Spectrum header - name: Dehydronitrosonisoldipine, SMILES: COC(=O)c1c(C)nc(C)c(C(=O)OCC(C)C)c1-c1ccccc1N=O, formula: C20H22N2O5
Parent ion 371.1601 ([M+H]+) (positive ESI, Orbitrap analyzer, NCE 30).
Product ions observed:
Ion m/z  Relative intensity
253.098  54
254.106  70
268.097  61
270.075  69
270.101  77
284.092  100
310.144  27
326.139  52
